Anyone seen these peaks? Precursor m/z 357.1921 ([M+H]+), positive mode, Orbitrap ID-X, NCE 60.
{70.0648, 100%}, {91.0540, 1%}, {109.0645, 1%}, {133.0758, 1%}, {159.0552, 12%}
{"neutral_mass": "356.1848", "candidate_formulas": "C19H24N4O3 (0.0 ppm), C17H26F2N4S (+0.6 ppm), C11H26ClFN8O2 (-0.9 ppm), C12H24N10OS (-2.0 ppm); 26 CHNOPSFCl formulas within 5 ppm", "formula": "C19H24N4O3", "smiles": "Cc1cccc(-c2noc(C3CCCN3C(=O)NCC3CCCO3)n2)c1", "name": "2-[3-(3-METHYLPHENYL)-1,2,4-OXADIAZOL-5-YL]-N-[(OXOLAN-2-YL)METHYL]PYRROLIDINE-1-CARBOXAMIDE"}
